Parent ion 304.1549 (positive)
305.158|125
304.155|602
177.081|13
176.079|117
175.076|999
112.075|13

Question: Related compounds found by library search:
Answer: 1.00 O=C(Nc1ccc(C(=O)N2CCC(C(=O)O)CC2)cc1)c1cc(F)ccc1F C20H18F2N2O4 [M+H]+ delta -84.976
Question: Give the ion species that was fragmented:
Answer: [M+H]+
Question: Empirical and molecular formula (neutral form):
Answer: C17H21NO4
Question: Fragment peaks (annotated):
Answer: 175.076 C11H11O2+
Question: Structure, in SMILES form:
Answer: c1(C(=O)N2CCC(C(=O)O)CC2)cccc2c1OCC2(C)C
Question: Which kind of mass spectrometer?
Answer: Bruker timsTOF Pro 2
Question: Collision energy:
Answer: 20 eV
Question: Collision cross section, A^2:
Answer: 172.9
